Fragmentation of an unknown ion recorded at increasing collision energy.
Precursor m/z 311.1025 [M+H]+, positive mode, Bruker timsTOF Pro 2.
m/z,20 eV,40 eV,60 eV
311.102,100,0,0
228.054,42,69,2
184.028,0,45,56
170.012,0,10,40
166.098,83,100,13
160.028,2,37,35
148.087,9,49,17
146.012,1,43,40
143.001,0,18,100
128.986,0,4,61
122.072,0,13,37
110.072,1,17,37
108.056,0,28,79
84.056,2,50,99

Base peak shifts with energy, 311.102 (C12H16ClN6O2+) first, then 143.001 (C5H4ClN2O+) at the top of the ramp.
Question: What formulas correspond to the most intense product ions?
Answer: 228.054 C9H11ClN3O2+; 184.028 C7H7ClN3O+; 170.012 C6H5ClN3O+; 166.098 C8H12N3O+; 160.028 C5H7ClN3O+; 148.087 C8H10N3+; 146.012 C4H5ClN3O+; 143.001 C5H4ClN2O+
Question: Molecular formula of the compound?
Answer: C12H15ClN6O2
Question: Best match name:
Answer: 5-chloro-2-methoxy-N-{[(2R,5S)-5-(1H-1,2,4-triazol-5-yl)oxolan-2-yl]methyl}pyrimidin-4-amine
Question: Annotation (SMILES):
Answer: C1CC(c2ncn[nH]2)OC1CNc1nc(OC)ncc1Cl
